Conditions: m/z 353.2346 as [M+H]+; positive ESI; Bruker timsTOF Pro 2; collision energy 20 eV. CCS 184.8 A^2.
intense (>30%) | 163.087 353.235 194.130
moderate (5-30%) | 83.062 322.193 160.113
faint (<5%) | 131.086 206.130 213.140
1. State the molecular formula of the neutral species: C21H28N4O
2. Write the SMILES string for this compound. CN1C(=O)CCC(CNCc2cccc(C3CC3)c2)C1c1nccn1C
